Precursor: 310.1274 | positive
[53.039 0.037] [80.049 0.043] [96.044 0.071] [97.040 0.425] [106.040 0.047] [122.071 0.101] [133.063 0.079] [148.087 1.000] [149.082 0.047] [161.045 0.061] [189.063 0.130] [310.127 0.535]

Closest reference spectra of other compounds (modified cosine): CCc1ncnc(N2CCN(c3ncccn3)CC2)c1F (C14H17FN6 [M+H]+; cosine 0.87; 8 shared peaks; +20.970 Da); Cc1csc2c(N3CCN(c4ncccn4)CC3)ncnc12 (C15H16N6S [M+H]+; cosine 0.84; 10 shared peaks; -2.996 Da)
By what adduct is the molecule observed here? [M+H]+
MONOISOTOPIC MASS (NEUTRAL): 309.1201
Formula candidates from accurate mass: C14H14F3N5 (0.0 ppm), C16H20FNO2S (+0.8 ppm), C10H20ClN5O4 (-0.8 ppm), C13H21F2NO3S (-2.9 ppm), C15H19NO6 (-3.6 ppm); 12 CHNOPSFCl formulas within 5 ppm
From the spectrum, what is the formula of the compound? C14H14F3N5
Precursor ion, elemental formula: C14H15F3N5+
For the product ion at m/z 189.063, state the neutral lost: C6H7N3
Functional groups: pyridine, piperazine, pyrimidine, trifluoromethyl
Molecular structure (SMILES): c1ccnc(N2CCN(c3ccnc(C(F)(F)F)c3)CC2)n1
Instrument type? Orbitrap ID-X, MSn scans merged into one pseudo-MS2
CE: NCE 20/40/45/60 merged
